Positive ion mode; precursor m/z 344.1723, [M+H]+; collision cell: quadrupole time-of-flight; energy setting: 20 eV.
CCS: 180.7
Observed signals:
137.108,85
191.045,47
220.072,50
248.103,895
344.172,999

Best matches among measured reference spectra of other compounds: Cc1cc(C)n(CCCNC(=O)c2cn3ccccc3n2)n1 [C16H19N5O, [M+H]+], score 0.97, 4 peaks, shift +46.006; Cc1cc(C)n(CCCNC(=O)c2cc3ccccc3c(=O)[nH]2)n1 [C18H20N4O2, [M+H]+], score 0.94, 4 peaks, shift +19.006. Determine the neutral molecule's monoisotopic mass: 343.1644. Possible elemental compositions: C17H21N5O3 (+1.7 ppm), C11H22N9O2P (+4.7 ppm), C10H26N5O6P (+8.6 ppm), C17H26FNO3S (+9.6 ppm); 41 CHNOPSFCl formulas within 10 ppm. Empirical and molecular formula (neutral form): C17H21N5O3. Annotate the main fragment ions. 248.103 C12H14N3O3+, 220.072 C10H10N3O3+, 191.045 C9H7N2O3+, 137.108 C8H13N2+. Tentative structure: c1(C)cc(C)n(CCCNC(=O)c2c(C)oc3ncn(C)c(=O)c23)n1.
